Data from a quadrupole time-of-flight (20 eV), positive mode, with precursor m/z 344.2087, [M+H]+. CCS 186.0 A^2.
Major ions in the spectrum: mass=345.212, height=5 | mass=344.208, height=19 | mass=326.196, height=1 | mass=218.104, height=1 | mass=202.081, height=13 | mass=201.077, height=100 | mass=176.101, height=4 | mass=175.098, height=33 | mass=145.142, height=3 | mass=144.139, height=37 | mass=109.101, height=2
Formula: C18H25N5O2
Smiles: O=C(NCC1(CCO)CCCC1)Nc1ccn(Cc2ccccn2)n1
Name: 3-{[1-(2-hydroxyethyl)cyclopentyl]methyl}-1-{1-[(pyridin-2-yl)methyl]-1H-pyrazol-3-yl}urea
